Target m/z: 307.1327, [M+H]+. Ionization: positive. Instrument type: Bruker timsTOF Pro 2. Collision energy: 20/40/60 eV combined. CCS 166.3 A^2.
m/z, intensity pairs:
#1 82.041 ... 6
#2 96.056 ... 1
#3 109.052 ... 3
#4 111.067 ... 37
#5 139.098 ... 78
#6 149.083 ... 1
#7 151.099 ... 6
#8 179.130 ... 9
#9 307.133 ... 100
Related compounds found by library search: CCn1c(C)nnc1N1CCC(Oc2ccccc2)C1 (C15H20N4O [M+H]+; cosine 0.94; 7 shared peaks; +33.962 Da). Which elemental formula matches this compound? C15H19ClN4O. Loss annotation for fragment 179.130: C6H5ClO. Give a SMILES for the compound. CCn1c(C)nnc1N1CCC(Oc2ccccc2Cl)C1.
